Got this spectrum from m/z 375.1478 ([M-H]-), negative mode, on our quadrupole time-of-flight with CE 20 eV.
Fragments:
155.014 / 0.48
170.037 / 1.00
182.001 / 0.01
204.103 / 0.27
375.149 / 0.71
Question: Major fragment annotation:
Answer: 204.103 C12H14NO2-; 170.037 C8H9ClNO-
Question: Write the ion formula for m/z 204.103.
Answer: C12H14NO2-
Question: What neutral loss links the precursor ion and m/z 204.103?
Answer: C8H10ClNO
Question: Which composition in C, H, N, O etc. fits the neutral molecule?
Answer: C20H25ClN2O3
Question: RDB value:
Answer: 9
Question: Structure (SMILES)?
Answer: CCC(O)CN(CC(=O)Nc1cc(C)c(Cl)cc1OC)c1ccccc1
